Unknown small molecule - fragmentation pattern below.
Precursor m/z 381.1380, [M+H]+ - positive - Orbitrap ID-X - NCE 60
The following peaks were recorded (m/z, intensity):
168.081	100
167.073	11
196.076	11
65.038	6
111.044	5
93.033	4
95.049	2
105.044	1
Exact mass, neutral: 380.1307. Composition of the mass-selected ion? C20H21N4O2S+. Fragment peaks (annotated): 196.076 C13H10NO+; 168.081 C12H10N+; 167.073 C12H9N+; 65.038 C5H5+. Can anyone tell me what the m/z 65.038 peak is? C5H5+. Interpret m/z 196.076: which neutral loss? C7H11N3OS. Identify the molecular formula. C20H20N4O2S. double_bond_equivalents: 13. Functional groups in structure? carbamate; benzene ring; piperidine. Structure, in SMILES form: O=C(Oc1nsnc1N1CCCCC1)N(c1ccccc1)c1ccccc1.
